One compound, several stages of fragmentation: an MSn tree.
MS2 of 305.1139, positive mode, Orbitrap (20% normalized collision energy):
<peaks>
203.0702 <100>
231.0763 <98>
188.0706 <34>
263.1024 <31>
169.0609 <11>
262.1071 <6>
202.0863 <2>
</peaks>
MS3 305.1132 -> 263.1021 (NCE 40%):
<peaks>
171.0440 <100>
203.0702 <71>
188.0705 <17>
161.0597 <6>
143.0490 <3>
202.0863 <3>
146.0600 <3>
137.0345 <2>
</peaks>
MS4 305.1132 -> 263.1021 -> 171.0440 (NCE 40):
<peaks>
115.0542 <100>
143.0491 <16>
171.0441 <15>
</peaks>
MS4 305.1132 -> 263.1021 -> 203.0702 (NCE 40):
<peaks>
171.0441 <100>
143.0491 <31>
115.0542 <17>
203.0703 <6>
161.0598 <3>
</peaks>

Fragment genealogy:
C15H17N2O5+ -(C2H2O)-> C13H15N2O4+ -(C2H8N2O2)-> C11H7O2+
C15H17N2O5+ -(C2H2O)-> C13H15N2O4+ -(CH4N2O)-> C12H11O3+
Ion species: [M+H]+
Deduce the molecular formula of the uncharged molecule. C15H16N2O5
Structure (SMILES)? COC(=O)C1C2c3ccccc3OC1(C)NC(=O)N2C(C)=O
What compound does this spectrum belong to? (Chimeric precursor selection)
